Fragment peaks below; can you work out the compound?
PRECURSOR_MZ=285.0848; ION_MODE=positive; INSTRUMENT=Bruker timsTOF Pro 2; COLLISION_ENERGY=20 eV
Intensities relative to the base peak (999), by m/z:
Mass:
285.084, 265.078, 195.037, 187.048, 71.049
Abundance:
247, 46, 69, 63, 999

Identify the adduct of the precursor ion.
[M+H]+
Formula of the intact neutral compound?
C13H11F3N2O2
Annotated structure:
FC(F)(F)c1ccccc1-c1noc(C2CCCO2)n1
